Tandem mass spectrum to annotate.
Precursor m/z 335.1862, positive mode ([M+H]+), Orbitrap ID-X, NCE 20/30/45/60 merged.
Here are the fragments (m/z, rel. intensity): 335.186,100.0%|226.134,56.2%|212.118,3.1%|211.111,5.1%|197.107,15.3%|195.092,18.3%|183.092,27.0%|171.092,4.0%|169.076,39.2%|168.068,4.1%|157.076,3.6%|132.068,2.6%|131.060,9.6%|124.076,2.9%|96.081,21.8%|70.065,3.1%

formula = C20H22N4O
smiles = c1cnc2nc(C3CCN(Cc4cc(C5CC5)on4)CC3)ccc2c1
